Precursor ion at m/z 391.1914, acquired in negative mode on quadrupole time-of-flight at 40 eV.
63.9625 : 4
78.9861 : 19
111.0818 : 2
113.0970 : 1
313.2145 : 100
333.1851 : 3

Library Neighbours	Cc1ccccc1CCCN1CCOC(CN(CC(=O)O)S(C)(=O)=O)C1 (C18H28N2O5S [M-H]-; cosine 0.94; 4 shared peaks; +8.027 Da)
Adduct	[M-H]-
Neutral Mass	392.1981
Candidate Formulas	C17H32N2O6S (+1.5 ppm), C20H37ClOS2 (+3.2 ppm), C19H37O2PS2 (+3.6 ppm), C23H33FS2 (-5.3 ppm), C14H29F4N4O2P (+5.7 ppm); 82 CHNOPSFCl formulas within 10 ppm
Formula	C17H32N2O6S
Fragments	313.2145 C16H29N2O4-, 78.9861 CH3O2S-, 63.9625 O2S-
Smiles	CC1CCCCC1OCCN1CCOC(CN(CC(=O)O)S(C)(=O)=O)C1
